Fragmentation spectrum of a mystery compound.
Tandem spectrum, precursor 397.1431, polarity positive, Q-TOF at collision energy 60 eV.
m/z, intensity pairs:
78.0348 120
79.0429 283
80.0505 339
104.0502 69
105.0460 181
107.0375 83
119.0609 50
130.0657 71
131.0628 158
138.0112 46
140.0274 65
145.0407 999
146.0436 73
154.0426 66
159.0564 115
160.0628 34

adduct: [M+H]+
formula: C21H21ClN4O2
smiles: Cc1onc(-c2ccncc2)c1C(=O)N1CCCN(c2ccccc2Cl)CC1
